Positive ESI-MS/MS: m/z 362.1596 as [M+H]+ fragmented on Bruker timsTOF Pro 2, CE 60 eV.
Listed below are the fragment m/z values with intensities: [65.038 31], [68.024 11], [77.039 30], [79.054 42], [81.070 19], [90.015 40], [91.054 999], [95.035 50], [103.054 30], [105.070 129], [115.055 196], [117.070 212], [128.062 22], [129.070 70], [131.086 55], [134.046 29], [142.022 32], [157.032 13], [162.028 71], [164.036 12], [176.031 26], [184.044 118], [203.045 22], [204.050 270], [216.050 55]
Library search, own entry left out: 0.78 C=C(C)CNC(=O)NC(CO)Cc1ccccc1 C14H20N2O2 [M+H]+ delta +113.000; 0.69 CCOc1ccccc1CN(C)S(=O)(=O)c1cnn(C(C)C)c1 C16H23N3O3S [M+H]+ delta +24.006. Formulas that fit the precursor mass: C18H18F3N5 (+2.5 ppm), C11H26F2N5O2PS (+2.9 ppm), C9H25Cl2N9O2 (+4.1 ppm), C13H25F2NO8 (-6.9 ppm); 69 CHNOPSFCl formulas within 10 ppm. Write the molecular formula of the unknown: C18H18F3N5. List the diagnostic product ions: 91.054 = benzyl/tropylium. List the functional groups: benzene ring; pyrrolidine; pyrimidine; trifluoromethyl. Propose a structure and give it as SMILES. FC(F)(F)c1cc(N2CCCC2(C)Cc2ccccc2)n2ncnc2n1. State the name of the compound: 2-benzyl-2-methyl-1-[5-(trifluoromethyl)-[1,2,4]triazolo[1,5-a]pyrimidin-7-yl]pyrrolidine.
